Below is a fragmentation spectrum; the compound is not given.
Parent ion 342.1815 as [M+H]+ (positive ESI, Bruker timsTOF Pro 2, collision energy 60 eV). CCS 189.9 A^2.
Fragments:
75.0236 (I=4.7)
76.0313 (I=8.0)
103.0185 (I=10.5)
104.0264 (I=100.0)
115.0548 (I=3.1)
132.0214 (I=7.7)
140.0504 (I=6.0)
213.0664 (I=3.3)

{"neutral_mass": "341.1739", "precursor_ion": "C19H24N3O3+", "fragments": "140.0504 C10H6N+; 103.0185 C7H3O+; 76.0313 C6H4+", "formula": "C19H23N3O3", "rdbe": "10", "groups": "amide; alcohol; benzene ring; pyrrolidine", "smiles": "CC(C)(O)C1CCCN1C(=O)c1ccc(-c2nc(C3CC3)no2)cc1"}
